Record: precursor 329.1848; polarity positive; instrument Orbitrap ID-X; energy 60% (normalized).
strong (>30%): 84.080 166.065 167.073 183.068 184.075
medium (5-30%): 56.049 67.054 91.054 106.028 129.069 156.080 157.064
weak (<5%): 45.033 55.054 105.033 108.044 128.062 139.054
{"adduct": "[M+H]+", "formula": "C19H24N2O3", "smiles": "O=C(c1c[nH]cc1Cc1ccccc1)N1CCC(OCCO)CC1"}
